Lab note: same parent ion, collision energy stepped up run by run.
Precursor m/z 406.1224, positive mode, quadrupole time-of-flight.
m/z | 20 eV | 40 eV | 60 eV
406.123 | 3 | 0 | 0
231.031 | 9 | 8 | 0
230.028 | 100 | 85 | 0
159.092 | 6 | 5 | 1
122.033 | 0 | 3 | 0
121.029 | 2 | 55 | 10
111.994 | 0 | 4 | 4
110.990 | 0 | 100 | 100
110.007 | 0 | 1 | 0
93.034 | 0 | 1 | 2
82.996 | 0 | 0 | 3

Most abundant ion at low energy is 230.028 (C12H8NO2S+); at high energy it is 110.990 (C5H3OS+).
Adduct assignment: [M+H]+
Assign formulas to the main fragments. 230.028 C12H8NO2S+, 110.990 C5H3OS+
Molecular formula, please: C22H19N3O3S
Top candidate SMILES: O=C(Nc1ccccc1N1CCCC1=O)c1ccc(NC(=O)c2cccs2)cc1
